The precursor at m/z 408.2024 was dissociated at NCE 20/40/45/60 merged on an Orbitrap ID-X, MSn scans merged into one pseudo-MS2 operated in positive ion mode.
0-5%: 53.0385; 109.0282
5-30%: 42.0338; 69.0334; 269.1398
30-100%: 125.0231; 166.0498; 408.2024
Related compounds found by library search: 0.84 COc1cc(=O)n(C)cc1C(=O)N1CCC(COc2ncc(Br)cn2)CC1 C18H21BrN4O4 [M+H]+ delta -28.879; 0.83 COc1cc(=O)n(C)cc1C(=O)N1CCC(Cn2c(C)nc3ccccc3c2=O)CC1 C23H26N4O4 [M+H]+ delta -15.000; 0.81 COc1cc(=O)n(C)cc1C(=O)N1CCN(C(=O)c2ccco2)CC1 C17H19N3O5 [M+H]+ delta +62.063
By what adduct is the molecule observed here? [M+H]+
Elemental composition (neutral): C22H25N5O3
What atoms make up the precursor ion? C22H26N5O3+
Product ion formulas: 269.1398 C15H17N4O+; 166.0498 C8H8NO3+; 53.0385 C4H5+; 42.0338 C2H4N+
Unsaturation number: 13
What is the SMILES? COc1cc(=O)n(C)cc1C(=O)N1CC2CN(c3nc4ccccc4n3C)CC2C1
